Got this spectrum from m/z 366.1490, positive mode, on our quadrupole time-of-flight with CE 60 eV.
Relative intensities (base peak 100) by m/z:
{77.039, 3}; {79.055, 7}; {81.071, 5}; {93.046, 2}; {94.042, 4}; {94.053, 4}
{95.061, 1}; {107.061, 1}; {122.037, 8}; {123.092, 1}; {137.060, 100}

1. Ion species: [M+H]+
2. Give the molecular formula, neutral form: C17H23N3O4S
3. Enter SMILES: CCc1cc(C)c(C(=O)N2CCS(=O)(=O)CC2c2cnn(CC)c2)o1
4. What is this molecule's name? 3-(1-ethyl-1H-pyrazol-4-yl)-4-(5-ethyl-3-methylfuran-2-carbonyl)-1lambda6-thiomorpholine-1,1-dione
